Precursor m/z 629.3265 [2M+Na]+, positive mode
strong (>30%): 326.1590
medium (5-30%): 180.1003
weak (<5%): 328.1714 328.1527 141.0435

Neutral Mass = 303.1695
Formula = C15H21N5O2
Fragments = 326.1590 C15H21N5NaO2+; 180.1003 C8H15NNaO2+
Smiles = COC(=O)C(NCc1nnnn1-c1ccccc1)C(C)(C)C
Instrument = Bruker timsTOF Pro 2
Collision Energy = 40 eV
Ccs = 245.9
